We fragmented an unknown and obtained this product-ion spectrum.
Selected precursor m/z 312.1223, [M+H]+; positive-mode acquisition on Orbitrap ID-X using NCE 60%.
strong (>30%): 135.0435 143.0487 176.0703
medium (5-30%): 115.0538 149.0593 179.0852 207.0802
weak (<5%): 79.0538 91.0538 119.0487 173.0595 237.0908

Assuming [M+H]+, subtracting the adduct gives 312.1223 - 1.0073 = 311.1150 Da for the neutral.
Exam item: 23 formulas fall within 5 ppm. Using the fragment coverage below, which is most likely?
C13H18ClN5O2 +0.4 ppm, 96%
C12H18N5O3P +1.0 ppm, 100%
C18H17NO4 -2.4 ppm, 100%
C11H14FN7O3 +2.6 ppm, 100%
Fragment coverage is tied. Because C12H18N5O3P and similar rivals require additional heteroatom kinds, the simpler C18H17NO4 is chosen (-2.4 ppm; RDBE 11).
Peak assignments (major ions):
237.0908 C16H13O2+, loss of C2H5NO2
207.0802 C15H11O+, loss of C3H7NO3
179.0852 C14H11+, loss of C4H7NO4
176.0703 C10H10NO2+, loss of C8H8O2
149.0593 C9H9O2+, loss of C9H9NO2
143.0487 C10H7O+, loss of C8H11NO3
135.0435 C8H7O2+, loss of C10H11NO2; methylenedioxybenzyl or methoxybenzoyl
119.0487 C8H7O+, loss of C10H11NO3
115.0538 C9H7+, loss of C9H11NO4
Assign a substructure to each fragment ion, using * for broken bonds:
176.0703 *C1NCCc2cc3c(cc21)OCO3
135.0435 *Cc1ccc2c(c1)OCO2
Our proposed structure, c1cc2c(cc1CC1NCCc3cc4c(cc31)OCO4)OCO2, matches the formula C18H17NO4.
